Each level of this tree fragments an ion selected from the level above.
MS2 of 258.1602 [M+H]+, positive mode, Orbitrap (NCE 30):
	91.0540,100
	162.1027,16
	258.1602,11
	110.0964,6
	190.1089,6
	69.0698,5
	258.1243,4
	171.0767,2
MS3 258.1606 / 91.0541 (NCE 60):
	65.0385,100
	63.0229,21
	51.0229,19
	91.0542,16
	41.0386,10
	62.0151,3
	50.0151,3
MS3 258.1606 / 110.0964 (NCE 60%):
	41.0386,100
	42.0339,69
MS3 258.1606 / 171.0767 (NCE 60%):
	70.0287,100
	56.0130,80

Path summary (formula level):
C15H20N3O+, minus C8H13N3O gives C7H7+
1. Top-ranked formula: C15H19N3O
2. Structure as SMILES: c1ccc(CNc2nnc(CC3CCCC3)o2)cc1
